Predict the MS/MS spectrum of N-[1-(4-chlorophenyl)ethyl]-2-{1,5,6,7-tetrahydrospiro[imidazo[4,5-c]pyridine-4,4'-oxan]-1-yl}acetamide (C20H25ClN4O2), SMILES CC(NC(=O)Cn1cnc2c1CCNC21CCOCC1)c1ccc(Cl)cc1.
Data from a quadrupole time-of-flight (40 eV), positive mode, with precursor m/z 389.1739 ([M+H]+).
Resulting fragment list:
#M/Z,norm. int.,assignment
139.0315,18,C8H8Cl+
192.1138,25,C10H14N3O+
204.1143,9,
222.1240,12,C11H16N3O2+
330.1374,80,C18H21ClN3O+
342.1374,13,C19H21ClN3O+
360.1484,100,C19H23ClN3O2+
389.1745,11,C20H26ClN4O2+
Ion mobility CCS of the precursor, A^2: 195.9
